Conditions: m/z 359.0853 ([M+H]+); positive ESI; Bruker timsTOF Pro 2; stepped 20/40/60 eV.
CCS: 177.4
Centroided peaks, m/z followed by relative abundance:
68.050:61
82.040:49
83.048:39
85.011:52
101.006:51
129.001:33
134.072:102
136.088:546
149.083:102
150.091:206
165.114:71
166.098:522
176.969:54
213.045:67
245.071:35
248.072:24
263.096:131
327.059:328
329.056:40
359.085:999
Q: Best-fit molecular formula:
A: C13H18N4O4S2
Q: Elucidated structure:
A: c12nc(COC)nn1CCCC2NS(=O)(=O)c1sccc1OC
Q: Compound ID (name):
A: 3-methoxy-N-[2-(methoxymethyl)-5H,6H,7H,8H-[1,2,4]triazolo[1,5-a]pyridin-8-yl]thiophene-2-sulfonamide
